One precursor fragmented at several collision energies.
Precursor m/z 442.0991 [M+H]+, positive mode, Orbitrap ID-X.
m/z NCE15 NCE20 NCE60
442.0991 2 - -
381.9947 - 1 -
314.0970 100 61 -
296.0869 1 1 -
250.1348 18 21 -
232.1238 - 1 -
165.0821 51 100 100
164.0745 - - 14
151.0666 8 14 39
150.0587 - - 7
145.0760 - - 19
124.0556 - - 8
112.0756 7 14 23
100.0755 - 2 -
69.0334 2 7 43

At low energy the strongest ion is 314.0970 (C13H17FN3O3S+), but at high energy 165.0821 (C9H10FN2+) outgrows it.
{"fragments": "314.0970 C13H17FN3O3S+; 250.1348 C13H17FN3O+; 165.0821 C9H10FN2+; 151.0666 C8H8FN2+; 145.0760 C9H9N2+; 112.0756 C6H10NO+; 69.0334 C4H5O+", "formula": "C19H21ClFN3O4S", "smiles": "CN1c2ccc(F)cc2N(CCNC(=O)C(C)(C)Oc2ccc(Cl)cc2)S1(=O)=O"}
